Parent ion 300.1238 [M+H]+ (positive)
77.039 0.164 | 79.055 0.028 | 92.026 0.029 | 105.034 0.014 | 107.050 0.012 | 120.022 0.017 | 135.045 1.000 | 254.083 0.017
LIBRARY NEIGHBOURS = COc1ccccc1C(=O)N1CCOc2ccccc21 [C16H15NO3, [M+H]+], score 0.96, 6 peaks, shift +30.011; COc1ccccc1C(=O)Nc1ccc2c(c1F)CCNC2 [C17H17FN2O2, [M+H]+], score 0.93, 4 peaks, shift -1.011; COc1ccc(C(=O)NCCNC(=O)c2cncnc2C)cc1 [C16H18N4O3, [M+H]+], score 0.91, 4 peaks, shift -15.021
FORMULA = C17H17NO4
FRAGMENTS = 135.045 C8H7O2+, 77.039 C6H5+
DIAGNOSTIC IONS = 135.045 = methylenedioxybenzyl or methoxybenzoyl; 77.039 = phenyl
GROUPS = ester; amide; methoxy; benzene ring
SMILES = CCOC(=O)c1cccc(NC(=O)c2ccccc2OC)c1
INSTRUMENT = Bruker timsTOF Pro 2
COLLISION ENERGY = 40 eV
CCS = 174.4
